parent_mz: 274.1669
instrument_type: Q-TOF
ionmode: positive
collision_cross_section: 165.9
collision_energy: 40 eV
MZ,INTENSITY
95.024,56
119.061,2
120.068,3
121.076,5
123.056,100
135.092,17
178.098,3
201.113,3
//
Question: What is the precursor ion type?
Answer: [M+H]+
Question: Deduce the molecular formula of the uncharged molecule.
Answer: C14H19N5O
Question: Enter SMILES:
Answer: CCn1cc(C(=O)NCC2CCn3ccnc3C2)cn1
